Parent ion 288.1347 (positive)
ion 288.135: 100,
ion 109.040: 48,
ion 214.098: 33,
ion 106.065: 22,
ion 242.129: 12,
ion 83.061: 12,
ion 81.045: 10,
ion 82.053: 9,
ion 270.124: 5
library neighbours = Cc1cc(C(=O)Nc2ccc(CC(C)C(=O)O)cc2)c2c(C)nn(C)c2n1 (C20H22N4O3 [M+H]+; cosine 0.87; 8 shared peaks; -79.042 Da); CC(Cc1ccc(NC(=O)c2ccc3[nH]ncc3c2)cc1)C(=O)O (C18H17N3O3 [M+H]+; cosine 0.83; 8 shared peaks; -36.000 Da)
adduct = [M+H]+
candidate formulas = C15H17N3O3 (+1.5 ppm), C10H20F3N3OS (-1.7 ppm), C12H18FN3O4 (-2.5 ppm), C12H21ClF3NO (+3.6 ppm), C12H24ClF2NS (-4.1 ppm); 28 CHNOPSFCl formulas within 10 ppm
formula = C15H17N3O3
precursor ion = C15H18N3O3+
fragments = 242.129 C14H16N3O+, 214.098 C12H12N3O+, 109.040 C5H5N2O+, 106.065 C7H8N+, 83.061 C4H7N2+
neutral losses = CH2O2 (formic acid (or H2O + CO)) to 242.129
smiles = CC(Cc1ccc(NC(=O)c2cncn2C)cc1)C(=O)O
instrument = Bruker timsTOF Pro 2
collision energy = stepped 20/40/60 eV
ccs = 162.6
